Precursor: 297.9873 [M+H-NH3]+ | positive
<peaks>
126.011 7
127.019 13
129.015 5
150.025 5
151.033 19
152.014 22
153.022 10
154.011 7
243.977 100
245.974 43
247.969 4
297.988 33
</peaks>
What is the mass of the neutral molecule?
314.0063
Best-fit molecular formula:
C11H11ClN4OS2
Annotate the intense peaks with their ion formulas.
243.977 C8H7ClN3S2+, 126.011 C6H5ClN+
Loss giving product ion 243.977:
C3H2O
What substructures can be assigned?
amide; aniline nitrogen; thioether; benzene ring; aryl chloride
Connectivity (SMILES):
NC(=O)CCSc1nnc(Nc2ccccc2Cl)s1
Best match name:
3-({5-[(2-chlorophenyl)amino]-1,3,4-thiadiazol-2-yl}sulfanyl)propanamide
Which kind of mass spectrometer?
Bruker timsTOF Pro 2
Which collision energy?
20/40/60 eV combined
CCS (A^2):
159.8
